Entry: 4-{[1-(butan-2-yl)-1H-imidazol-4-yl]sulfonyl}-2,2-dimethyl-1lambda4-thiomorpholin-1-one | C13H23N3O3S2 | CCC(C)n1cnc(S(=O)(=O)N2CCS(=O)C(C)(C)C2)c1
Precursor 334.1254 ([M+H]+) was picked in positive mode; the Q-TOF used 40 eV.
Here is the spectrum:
84.0817 ... 100 | 171.0592 ... 56 | 114.9968 ... 34 | 187.0543 ... 27 | 147.0718 ... 18 | 130.9915 ... 18 | 258.1278 ... 11 | 70.0662 ... 10 | 77.0064 ... 9 | 116.0045 ... 8 | 202.0652 ... 7 | 87.0021 ... 7 | 71.0739 ... 7 | 121.0771 ... 6 | 138.1033 ... 6 | 88.0768 ... 6 | 194.1662 ... 6 | 99.1052 ... 5 | 146.0643 ... 5 | 130.0692 ... 5
